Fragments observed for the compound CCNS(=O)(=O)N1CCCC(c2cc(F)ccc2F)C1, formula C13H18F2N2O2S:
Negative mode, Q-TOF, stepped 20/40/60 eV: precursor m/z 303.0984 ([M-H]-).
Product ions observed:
78.973; 13
94.992; 20
108.014; 2
123.024; 100
125.039; 2
125.041; 3
135.023; 17
145.045; 3
147.062; 74
167.068; 34
303.100; 23
CCS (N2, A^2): 166.7
